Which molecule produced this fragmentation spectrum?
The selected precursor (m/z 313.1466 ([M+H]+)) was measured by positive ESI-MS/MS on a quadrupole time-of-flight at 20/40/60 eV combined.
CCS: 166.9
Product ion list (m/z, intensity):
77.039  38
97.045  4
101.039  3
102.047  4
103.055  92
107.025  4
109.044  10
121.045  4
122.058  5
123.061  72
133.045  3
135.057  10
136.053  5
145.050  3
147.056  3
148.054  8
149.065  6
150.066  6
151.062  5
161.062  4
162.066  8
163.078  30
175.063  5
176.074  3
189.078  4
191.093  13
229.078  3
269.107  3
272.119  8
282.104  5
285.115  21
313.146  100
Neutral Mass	312.1386
Precursor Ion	C17H18FN4O+
Fragments	285.115 C15H14FN4O+, 191.093 C9H11N4O+, 163.078 C10H10FN+, 162.066 C8H8N3O+, 149.065 C9H8FN+, 148.054 C9H7FN+, 123.061 C8H8F+, 109.044 C7H6F+
Neutral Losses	C2H4 (ethylene) to 285.115
Diagnostic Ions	109.044 = fluorobenzyl
Formula	C17H17FN4O
Rdbe	11
Groups	aniline nitrogen; benzene ring; pyrimidine; aryl fluoride
Smiles	Cc1noc2ncnc(N(CCc3cccc(F)c3)C3CC3)c12
